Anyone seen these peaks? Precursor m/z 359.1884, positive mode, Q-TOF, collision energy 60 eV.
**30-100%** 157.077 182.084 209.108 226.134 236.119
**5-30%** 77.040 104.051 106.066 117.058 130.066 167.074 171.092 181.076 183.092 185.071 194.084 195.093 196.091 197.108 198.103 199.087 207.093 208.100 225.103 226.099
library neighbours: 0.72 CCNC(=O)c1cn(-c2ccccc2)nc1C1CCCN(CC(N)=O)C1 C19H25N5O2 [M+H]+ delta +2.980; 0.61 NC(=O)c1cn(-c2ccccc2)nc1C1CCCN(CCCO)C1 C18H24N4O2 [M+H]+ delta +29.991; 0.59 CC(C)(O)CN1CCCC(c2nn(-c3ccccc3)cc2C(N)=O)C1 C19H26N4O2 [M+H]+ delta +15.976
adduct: [M+H]+
formula: C19H23FN4O2
smiles: CC(C)(F)C(=O)N1CCCC(c2nn(-c3ccccc3)cc2C(N)=O)C1
